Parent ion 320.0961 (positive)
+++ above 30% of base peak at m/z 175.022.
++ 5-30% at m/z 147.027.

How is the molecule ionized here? [M+H]+
Elemental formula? C16H17NO4S
Peak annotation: 175.022 C10H7OS+, 147.027 C9H7S+
Which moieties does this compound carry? ester; amide; methoxy; benzene ring; thiophene
Write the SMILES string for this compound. COC(=O)C1(NC(=O)c2sc3ccccc3c2C)CCOC1
Instrument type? Bruker timsTOF Pro 2
Which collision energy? 40 eV
CCS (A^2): 170.0
